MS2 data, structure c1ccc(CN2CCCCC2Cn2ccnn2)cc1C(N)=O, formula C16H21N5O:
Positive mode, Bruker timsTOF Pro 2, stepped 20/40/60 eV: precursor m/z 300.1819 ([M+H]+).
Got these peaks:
STRONG [above 30% of base peak]: [231.1498 [C14H19N2O+] / 134.0609 [C8H8NO+]]
MEDIUM [5-30%]: [106.0661 [C7H8N+] / 300.1822 [C16H22N5O+] / 79.0547 [C6H7+] / 177.1030 [C10H13N2O+] / 77.0387 [C6H5+]]
WEAK [below 5%]: [217.1338 [C13H17N2O+] / 137.1089 [C8H13N2+] / 109.0770 [C6H9N2+] / 91.0548 [C7H7+] / 98.0968 [C6H12N+]]
Collision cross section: 163.3
